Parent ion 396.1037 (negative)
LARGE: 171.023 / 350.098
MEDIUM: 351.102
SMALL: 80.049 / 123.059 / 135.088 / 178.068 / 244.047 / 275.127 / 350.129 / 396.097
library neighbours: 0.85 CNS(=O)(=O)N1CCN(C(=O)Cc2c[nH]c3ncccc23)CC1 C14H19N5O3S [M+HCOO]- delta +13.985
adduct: [M+HCOO]-
neutral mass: 351.1053
candidate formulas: C10H17F4N3O6 (+0.4 ppm), C16H18FN3O3S (+0.6 ppm), C16H15F6NO (-0.8 ppm), C17H11F2N7 (+3.1 ppm), C21H15F2NO2 (-4.5 ppm); 90 CHNOPSFCl formulas within 10 ppm
formula: C16H18FN3O3S
fragments: 350.098 C16H17FN3O3S-, 244.047 C10H11FNO3S-, 171.023 C6H7N2O2S-
smiles: Cn1cc(C2CS(=O)(=O)CCCN2C(=O)c2cccc(F)c2)cn1
instrument: Bruker timsTOF Pro 2
collision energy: 20/40/60 eV combined
ccs: 197.1
